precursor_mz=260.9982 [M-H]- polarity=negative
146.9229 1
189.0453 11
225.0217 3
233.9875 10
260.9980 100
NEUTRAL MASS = 262.0065
FORMULA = C13H8Cl2N2
FRAGMENTS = 233.9875 C12H6Cl2N-, 189.0453 C13H5N2-
SMILES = N#CC(=Cc1ccc[nH]1)c1ccc(Cl)c(Cl)c1
NAME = ANI-7
INSTRUMENT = Orbitrap ID-X
COLLISION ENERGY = NCE 20/45/60 merged
